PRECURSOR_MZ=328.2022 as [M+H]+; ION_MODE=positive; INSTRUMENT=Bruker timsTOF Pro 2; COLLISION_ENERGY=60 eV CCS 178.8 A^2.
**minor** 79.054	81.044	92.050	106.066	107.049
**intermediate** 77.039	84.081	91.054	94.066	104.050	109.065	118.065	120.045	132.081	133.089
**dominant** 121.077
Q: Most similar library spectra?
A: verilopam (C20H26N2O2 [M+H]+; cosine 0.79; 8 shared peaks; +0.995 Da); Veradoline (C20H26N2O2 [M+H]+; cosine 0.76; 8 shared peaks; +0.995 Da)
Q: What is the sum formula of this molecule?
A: C19H25N3O2
Q: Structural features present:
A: amide; piperidine; furan; pyrazole
Q: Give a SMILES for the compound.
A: C1CCCC(c2ccc(CC)o2)N1C(=O)C1CCCc2[nH]ncc21
